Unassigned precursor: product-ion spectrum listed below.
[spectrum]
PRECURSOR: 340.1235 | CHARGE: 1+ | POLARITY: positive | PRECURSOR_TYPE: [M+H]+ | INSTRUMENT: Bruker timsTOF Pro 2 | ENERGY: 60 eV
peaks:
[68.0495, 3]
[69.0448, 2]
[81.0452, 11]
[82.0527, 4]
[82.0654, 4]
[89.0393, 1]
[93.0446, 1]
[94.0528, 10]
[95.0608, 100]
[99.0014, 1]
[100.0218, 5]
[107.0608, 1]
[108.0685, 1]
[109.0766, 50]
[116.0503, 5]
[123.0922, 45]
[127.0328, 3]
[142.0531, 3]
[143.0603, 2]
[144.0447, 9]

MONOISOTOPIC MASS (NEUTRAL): 339.1154
Report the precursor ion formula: C17H18N5OS+
Which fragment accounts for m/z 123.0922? C7H11N2+
MolecularFormula: C17H17N5OS
Determine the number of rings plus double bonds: 12
What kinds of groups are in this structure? thioether; benzene ring; indole; pyrazole
Proposed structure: c1[nH]c2ccccc2c1-c1nnc(SCCc2ccnn2CC)o1
